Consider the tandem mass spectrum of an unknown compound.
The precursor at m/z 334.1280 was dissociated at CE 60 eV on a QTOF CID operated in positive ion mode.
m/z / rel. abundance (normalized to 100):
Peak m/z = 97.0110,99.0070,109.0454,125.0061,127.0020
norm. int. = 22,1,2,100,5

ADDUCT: [M+H]+
NEUTRAL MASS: 333.1199
PRECURSOR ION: C18H21FNO2S+
FRAGMENTS: 125.0061 C6H5OS+; 97.0110 C5H5S+
FORMULA: C18H20FNO2S
RDBE: 9
GROUPS: amide; benzene ring; thiophene; aryl fluoride
SMILES: Cc1ccsc1C(=O)NCC1(c2cccc(F)c2)CCOCC1
